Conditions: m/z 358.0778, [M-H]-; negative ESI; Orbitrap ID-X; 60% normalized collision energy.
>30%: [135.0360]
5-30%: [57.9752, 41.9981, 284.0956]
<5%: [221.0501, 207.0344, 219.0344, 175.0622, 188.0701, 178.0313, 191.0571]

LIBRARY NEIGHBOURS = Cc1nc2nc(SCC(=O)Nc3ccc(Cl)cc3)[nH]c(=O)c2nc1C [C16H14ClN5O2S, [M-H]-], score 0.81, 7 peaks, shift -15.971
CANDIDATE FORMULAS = C16H14FN5O2S (-0.4 ppm), C14H16F2N3O4P (+1.2 ppm), C15H21NO5S2 (-2.9 ppm), C12H23Cl2N3O3S (+3.8 ppm), C11H23ClN3O4PS (+4.3 ppm); 53 CHNOPSFCl formulas within 5 ppm
FORMULA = C16H14FN5O2S
GROUPS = amide; thioether; benzene ring; pyrimidine; aryl fluoride
SMILES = Cc1nc2nc(SCC(=O)Nc3ccc(F)cc3)[nH]c(=O)c2nc1C
